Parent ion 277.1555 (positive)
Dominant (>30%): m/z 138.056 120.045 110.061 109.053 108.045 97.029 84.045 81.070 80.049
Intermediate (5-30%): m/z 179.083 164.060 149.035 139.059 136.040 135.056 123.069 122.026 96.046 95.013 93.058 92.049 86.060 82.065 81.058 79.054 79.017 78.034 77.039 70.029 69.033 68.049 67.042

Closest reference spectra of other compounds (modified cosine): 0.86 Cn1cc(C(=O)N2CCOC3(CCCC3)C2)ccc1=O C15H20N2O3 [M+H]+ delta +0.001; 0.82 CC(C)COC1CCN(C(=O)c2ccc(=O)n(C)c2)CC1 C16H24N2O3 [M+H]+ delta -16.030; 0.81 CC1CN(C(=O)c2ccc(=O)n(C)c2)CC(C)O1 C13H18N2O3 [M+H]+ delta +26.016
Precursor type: [M+H]+
Candidate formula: C15H20N2O3
State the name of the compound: 1-methyl-5-(octahydro-2H-1,4-benzoxazine-4-carbonyl)-1,2-dihydropyridin-2-one
What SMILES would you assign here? Cn1cc(C(=O)N2CCOC3CCCCC32)ccc1=O
Instrument: Bruker timsTOF Pro 2
Which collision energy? 60 eV
Collision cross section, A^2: 170.3
